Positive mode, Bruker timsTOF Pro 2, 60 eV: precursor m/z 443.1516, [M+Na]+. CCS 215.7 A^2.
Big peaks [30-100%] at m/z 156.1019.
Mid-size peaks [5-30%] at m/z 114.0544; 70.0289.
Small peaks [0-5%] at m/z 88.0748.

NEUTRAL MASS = 420.1620
FORMULA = C23H24N4O2S
SMILES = c1(-c2ccccc2)nnc(SCCCC(=O)N2CCOCC2)nc1-c1ccccc1
